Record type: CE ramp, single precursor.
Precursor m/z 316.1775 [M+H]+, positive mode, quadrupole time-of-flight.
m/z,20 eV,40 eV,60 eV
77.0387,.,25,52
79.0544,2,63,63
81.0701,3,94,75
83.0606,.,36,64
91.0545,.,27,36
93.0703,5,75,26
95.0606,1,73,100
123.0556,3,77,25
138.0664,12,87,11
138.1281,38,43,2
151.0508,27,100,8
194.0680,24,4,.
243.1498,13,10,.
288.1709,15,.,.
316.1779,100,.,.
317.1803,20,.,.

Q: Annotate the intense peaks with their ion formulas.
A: 194.0680 C7H8N5O2+, 138.1281 C9H16N+, 93.0703 C7H9+, 91.0545 C7H7+, 81.0701 C6H9+, 79.0544 C6H7+
Q: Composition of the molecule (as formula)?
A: C16H21N5O2
Q: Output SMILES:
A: Cc1cn2nnc(C(=O)NC(C)C3CC4CCC3C4)c2c(=O)[nH]1
